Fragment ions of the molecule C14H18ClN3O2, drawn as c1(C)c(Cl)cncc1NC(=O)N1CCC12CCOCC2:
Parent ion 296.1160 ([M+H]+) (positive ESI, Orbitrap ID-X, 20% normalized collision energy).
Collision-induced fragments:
67.0542 32
81.0698 73
93.0698 137
111.0803 33
143.0370 125
150.0661 566
162.0661 547
169.0163 793
186.0429 128
198.0428 214
230.1290 161
231.1129 557
232.1079 27
242.1292 24
260.1393 999
296.1161 94
